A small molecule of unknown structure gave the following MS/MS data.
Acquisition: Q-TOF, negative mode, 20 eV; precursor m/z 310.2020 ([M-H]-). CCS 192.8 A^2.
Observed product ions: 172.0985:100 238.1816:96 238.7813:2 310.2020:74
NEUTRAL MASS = 311.2097
FRAGMENTS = 238.1816 C14H24NO2-, 172.0985 C8H14NO3-
FORMULA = C17H29NO4
SMILES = O=C(O)CCN(C(=O)CC1CCCCCC1)C1CCOCC1
NAME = 3-[2-cycloheptyl-N-(oxan-4-yl)acetamido]propanoic acid
